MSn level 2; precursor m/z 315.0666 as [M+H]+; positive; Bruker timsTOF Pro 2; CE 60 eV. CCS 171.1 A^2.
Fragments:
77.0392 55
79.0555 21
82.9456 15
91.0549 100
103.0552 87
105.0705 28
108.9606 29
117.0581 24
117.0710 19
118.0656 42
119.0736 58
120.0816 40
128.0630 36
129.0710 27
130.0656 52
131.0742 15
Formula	C14H16Cl2N2O2
Smiles	O=C(NCC=C(Cl)Cl)N1CCOC(c2ccccc2)C1
Name	N-(3,3-dichloroprop-2-en-1-yl)-2-phenylmorpholine-4-carboxamide
